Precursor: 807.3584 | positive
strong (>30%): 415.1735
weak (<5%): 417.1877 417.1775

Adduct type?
[2M+Na]+
Assigned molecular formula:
C22H24N4O3
Note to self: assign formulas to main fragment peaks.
415.1735 C22H24N4NaO3+
Instrument:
Bruker timsTOF Pro 2
Which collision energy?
stepped 20/40/60 eV
Collision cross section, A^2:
275.7
